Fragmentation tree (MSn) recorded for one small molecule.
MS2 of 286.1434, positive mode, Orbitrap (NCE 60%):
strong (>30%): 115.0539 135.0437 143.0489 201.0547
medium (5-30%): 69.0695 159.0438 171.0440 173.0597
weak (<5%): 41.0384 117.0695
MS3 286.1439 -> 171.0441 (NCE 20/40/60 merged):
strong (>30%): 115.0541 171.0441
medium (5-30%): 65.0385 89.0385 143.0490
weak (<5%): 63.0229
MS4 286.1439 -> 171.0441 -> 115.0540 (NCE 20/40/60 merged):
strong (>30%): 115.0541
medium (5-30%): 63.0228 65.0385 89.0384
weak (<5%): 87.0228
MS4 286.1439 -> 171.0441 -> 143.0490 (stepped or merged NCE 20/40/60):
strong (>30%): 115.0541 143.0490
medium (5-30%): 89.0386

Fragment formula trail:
C17H20NO3+ -(C6H13NO)-> C11H7O2+ -(C2O2)-> C9H7+
C17H20NO3+ -(C6H13NO)-> C11H7O2+ -(CO)-> C10H7O+
Ion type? [M+H]+. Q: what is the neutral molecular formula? C17H19NO3. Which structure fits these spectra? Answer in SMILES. C1CCCCN1C(=O)C=CC=Cc1ccc2c(c1)OCO2. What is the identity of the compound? piperine. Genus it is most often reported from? Piper.
